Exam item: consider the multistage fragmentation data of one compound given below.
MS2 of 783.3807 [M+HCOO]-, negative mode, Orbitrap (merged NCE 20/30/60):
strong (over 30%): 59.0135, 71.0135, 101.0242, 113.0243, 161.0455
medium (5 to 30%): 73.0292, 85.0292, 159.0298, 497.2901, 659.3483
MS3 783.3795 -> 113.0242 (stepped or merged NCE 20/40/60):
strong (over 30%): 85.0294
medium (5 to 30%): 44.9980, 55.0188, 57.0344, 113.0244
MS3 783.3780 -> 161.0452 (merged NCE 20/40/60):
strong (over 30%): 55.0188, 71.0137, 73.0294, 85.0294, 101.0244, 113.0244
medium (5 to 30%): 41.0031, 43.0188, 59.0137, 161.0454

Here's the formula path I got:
C39H59O16- -(C34H54O13)-> C5H5O3-
C39H59O16- -(C33H50O11)-> C6H9O5-
Q: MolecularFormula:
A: C38H58O14
Q: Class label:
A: Lipids and lipid-like molecules > Steroids and steroid derivatives > Steroid lactones
Q: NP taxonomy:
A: Terpenoids; Steroids; Cardenolides
Q: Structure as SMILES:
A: COC1CC(OC2CCC3(C)C(CCC4C3CCC3(C)C(C5=CC(=O)OC5)C(OC(C)=O)CC43O)C2)OC(C)C1OC1OC(CO)C(O)C(O)C1O
Q: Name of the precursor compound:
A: Urechitoxin
Q: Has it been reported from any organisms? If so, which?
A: Pentalinon luteum, Nerium oleander
